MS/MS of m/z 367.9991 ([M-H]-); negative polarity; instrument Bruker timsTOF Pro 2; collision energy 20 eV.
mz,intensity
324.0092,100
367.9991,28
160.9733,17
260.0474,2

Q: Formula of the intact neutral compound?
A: C11H10F3N3O4S2
Q: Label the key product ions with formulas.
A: 324.0092 C10H9F3N3O2S2-; 160.9733 C5H5O2S2-
Q: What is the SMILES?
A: Cc1sc(C(=O)O)cc1S(=O)(=O)Nc1cn(C)nc1C(F)(F)F
Q: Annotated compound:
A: 5-methyl-4-{[1-methyl-3-(trifluoromethyl)-1H-pyrazol-4-yl]sulfamoyl}thiophene-2-carboxylic acid
